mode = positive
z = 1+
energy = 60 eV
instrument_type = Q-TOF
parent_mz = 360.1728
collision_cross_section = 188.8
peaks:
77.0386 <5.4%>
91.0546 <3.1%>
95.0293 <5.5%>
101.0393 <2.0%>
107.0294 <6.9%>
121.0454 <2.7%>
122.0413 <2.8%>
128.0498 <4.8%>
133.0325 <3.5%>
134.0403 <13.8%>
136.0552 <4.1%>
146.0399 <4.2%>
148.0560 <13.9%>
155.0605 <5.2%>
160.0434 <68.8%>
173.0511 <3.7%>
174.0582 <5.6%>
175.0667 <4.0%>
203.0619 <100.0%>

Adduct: [M+H]+
Neutral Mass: 359.1645
Precursor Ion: C19H23FN3O3+
Fragments: 203.0619 C11H8FN2O+, 175.0667 C10H8FN2+, 160.0434 C9H5FN2+, 155.0605 C10H7N2+, 146.0399 C9H5FN+, 128.0498 C9H6N+, 95.0293 C6H4F+, 77.0386 C6H5+
Diagnostic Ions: 77.0386 = phenyl
Formula: C19H22FN3O3
Rdbe: 10
Groups: amide; alcohol; benzene ring; pyrazole; aryl fluoride
Smiles: Cc1cc(C(=O)NC2CC(O)C23CCOCC3)nn1-c1cccc(F)c1
